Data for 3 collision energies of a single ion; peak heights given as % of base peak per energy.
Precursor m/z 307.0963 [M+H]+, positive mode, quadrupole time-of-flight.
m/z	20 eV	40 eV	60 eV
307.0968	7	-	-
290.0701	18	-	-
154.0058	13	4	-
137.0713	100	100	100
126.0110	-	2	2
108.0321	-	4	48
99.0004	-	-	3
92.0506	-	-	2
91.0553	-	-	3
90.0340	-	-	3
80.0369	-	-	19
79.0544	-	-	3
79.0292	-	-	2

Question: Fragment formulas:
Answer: 290.0701 C14H13ClN3O2+; 154.0058 C7H5ClNO+; 137.0713 C7H9N2O+; 80.0369 C4H4N2+
Question: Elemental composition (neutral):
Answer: C14H15ClN4O2
Question: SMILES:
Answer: c1(C(N)=O)cc(NC(=O)c2cc(CCC)n[nH]2)ccc1Cl
